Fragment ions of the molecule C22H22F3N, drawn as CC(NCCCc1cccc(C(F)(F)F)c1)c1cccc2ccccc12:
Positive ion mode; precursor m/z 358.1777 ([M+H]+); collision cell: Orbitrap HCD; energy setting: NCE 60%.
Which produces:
tall (30-100%) at m/z 155.085.
medium (5-30%) at m/z 115.054, 129.070, 153.070, 154.078.
short (0-5%) at m/z 159.042.
